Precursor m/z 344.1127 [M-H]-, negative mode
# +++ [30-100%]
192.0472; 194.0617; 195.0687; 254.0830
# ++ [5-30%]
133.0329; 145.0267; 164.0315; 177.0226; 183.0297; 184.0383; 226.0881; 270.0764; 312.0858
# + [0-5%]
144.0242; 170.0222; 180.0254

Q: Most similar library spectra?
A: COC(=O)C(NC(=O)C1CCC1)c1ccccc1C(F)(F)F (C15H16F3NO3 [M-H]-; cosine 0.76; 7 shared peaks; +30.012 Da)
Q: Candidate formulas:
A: C17H14F3N5 (-0.4 ppm), C16H18F3NO4 (+3.4 ppm), C19H17F2NO3 (+6.7 ppm), C13H20ClF4N3O (-9.1 ppm); 66 CHNOPSFCl formulas within 10 ppm
Q: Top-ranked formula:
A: C16H18F3NO4
Q: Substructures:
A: ester; amide; methoxy; benzene ring; trifluoromethyl
Q: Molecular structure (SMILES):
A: COC(=O)C(NC(=O)C1CCOCC1)c1ccccc1C(F)(F)F
Q: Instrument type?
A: Bruker timsTOF Pro 2
Q: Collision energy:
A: 40 eV
Q: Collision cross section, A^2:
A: 176.6
